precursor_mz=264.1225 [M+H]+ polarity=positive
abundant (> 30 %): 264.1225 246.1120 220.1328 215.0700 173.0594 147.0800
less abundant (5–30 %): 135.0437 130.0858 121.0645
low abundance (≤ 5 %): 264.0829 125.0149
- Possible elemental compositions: C8H18N5O3P (+1.9 ppm), C14H17NO4 (-2.0 ppm), C15H18FNS (+3.1 ppm); 9 CHNOPSFCl formulas within 5 ppm
- Candidate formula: C14H17NO4
- Assign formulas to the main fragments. 246.1120 C14H16NO3+; 220.1328 C13H18NO2+; 215.0700 C13H11O3+; 173.0594 C11H9O2+; 147.0800 C10H11O+
- Characteristic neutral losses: H2O (water) to 246.1120, CO2 (carbon dioxide) to 220.1328
- Proposed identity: 2-(4-methoxyphenyl)-1-methyl-6-oxopiperidine-3-carboxylic acid
- Translate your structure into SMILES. COc1ccc(C2C(C(=O)O)CCC(=O)N2C)cc1
- Which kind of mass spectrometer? Orbitrap ID-X
- Collision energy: NCE 20%
